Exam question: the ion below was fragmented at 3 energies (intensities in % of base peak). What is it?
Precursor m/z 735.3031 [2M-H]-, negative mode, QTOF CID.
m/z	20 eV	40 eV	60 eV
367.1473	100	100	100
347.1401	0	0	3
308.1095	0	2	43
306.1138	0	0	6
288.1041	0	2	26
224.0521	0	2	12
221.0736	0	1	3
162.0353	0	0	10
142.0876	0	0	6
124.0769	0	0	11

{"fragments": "367.1473 C18H21F2N2O4-, 288.1041 C16H15FNO3-, 124.0769 C7H10NO-", "formula": "C18H22F2N2O4", "smiles": "CC(=O)NC(CC(=O)NC1CCC(C(=O)O)CC1)c1ccc(F)cc1F"}
